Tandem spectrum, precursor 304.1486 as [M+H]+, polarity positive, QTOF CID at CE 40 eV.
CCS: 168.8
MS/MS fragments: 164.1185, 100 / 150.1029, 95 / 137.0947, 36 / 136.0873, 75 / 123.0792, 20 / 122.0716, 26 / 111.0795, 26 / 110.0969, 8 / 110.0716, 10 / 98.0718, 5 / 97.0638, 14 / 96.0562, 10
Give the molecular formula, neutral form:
C16H21N3OS
What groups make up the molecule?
methoxy, thioether, benzene ring
Please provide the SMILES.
c12nnc(CSc3ccccc3OC)n1CCCCCC2
Name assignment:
3-{[(2-methoxyphenyl)sulfanyl]methyl}-5H,6H,7H,8H,9H,10H-[1,2,4]triazolo[4,3-a]azocine
